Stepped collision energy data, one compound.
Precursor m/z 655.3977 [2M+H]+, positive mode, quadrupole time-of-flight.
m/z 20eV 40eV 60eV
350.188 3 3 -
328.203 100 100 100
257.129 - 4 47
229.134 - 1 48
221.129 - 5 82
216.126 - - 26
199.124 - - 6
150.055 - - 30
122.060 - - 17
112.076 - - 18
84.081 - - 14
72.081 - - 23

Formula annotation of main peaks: 328.203 C19H26N3O2+; 257.129 C15H17N2O2+; 229.134 C14H17N2O+; 221.129 C12H17N2O2+; 150.055 C8H8NO2+; 122.060 C7H8NO+; 112.076 C6H10NO+; 84.081 C5H10N+. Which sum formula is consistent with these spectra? C19H25N3O2. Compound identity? 3-({3-[2-oxo-2-(pyrrolidin-1-yl)ethoxy]phenyl}amino)cyclohexane-1-carbonitrile. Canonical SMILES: C1CCCN1C(=O)COc1cccc(NC2CCCC(C#N)C2)c1.
